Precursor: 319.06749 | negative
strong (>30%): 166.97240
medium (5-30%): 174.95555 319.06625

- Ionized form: [M-H]-
- Formulas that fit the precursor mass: C16H17ClN2OS (-0.8 ppm), C8H21ClN4O3S2 (+1.3 ppm), C12H16O10 (+1.3 ppm), C9H17FO11 (-2.3 ppm), C12H15F2N2O4P (+3.2 ppm); 35 CHNOPSFCl formulas within 5 ppm
- Which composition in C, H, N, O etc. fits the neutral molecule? C16H17ClN2OS
- Peak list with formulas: 166.97240 C8H4ClS-
- Chemical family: Organoheterocyclic compounds > Benzothiophenes > 1-benzothiophenes
- Substructure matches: amide, tertiary amine, benzene ring, piperidine, thiophene, aryl chloride
- Enter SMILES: c1c(C(=O)NC2CN3CCC2CC3)sc2c(Cl)cccc12
- Annotated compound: Encenicline
- Instrument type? Orbitrap ID-X
- Collision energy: NCE 20
